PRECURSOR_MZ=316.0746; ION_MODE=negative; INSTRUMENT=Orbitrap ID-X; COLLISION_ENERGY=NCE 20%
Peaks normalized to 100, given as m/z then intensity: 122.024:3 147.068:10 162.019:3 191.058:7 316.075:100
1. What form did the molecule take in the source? [M-H]-
2. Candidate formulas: C17H16ClNO3 (0.0 ppm), C7H14ClF2N7O3 (+1.3 ppm), C12H13F2N3O5 (-1.4 ppm), C11H19F3NO2PS (-2.3 ppm), C15H15N3O3S (-4.8 ppm); 30 CHNOPSFCl formulas within 5 ppm
3. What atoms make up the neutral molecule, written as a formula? C17H16ClNO3
4. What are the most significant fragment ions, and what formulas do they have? 191.058 C10H9NO3-; 147.068 C9H9NO-
5. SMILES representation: c1ccc(COC(=O)c2ccc(NC(=O)CC)cc2)c(Cl)c1
